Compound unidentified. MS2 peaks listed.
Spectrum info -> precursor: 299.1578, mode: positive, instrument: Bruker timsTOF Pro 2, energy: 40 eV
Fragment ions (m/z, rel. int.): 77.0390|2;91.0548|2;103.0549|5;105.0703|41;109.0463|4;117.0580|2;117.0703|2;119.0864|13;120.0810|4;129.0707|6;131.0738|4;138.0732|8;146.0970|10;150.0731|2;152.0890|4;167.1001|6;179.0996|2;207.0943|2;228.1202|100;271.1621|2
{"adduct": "[M+H]+", "formula": "C15H20F2N2O2", "smiles": "Cc1ccccc1C1C(=O)NCCN1CCOCC(F)F"}
